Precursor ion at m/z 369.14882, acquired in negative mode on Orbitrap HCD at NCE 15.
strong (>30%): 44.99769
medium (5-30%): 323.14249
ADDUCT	[M+HCOO]-
FORMULA	C16H24N2O3S
FRAGMENTS	323.14249 C16H23N2O3S-
SMILES	CN(c1ccc(C(=O)NC2CCCCCC2)cc1)S(C)(=O)=O
